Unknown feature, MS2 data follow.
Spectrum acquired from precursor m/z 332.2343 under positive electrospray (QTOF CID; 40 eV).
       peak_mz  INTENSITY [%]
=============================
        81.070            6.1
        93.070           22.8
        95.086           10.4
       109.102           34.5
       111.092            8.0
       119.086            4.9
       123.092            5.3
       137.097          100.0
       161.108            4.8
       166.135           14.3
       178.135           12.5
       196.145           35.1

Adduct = [M+H]+
Neutral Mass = 331.2260
Formula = C19H29N3O2
Rdbe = 7
Smiles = Cc1nn(C)c(C)c1C1OCCC1NC(=O)C=C1CCC(C)CC1
Name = 2-(4-methylcyclohexylidene)-N-[(2R,3S)-2-(1,3,5-trimethyl-1H-pyrazol-4-yl)oxolan-3-yl]acetamide
